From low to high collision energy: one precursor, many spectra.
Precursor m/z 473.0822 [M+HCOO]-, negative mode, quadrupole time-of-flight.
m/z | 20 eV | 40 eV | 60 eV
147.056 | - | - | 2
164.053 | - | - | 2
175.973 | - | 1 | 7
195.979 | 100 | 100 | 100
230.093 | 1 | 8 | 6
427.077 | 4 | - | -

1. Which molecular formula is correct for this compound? C18H16ClF3N4O3
2. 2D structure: O=C(NCCOc1ncc(C(F)(F)F)cc1Cl)c1ccnc(NC(=O)C2CC2)c1
3. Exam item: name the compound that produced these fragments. N-(2-{[3-chloro-5-(trifluoromethyl)pyridin-2-yl]oxy}ethyl)-2-cyclopropaneamidopyridine-4-carboxamide
